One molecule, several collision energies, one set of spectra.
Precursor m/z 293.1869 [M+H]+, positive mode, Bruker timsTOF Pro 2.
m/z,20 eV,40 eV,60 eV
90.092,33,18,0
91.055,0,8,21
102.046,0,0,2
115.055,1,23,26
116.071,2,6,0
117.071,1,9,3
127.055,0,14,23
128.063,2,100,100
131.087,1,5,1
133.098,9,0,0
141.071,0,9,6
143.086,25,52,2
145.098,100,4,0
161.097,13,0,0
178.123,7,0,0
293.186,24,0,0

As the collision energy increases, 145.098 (C6H13N2O2+) gives way to 128.063 (C10H8+) as the dominant ion.
- Neutral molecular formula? C16H24N2O3
- Structure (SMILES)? C(CC)(CO)NC(=O)NCC1CCOC1c1ccccc1
- So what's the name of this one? 3-[(2S)-1-hydroxybutan-2-yl]-1-[(2-phenyloxolan-3-yl)methyl]urea
